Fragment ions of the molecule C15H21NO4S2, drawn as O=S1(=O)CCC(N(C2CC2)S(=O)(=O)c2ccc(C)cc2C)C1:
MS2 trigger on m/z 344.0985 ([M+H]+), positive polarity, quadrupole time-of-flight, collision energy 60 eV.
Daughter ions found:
+++ over 30% | 77.039, 79.054, 103.055, 105.070
++ 5 to 30% | 68.050, 82.065, 91.055
+ up to 5% | 135.091
Ion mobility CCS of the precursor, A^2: 168.7
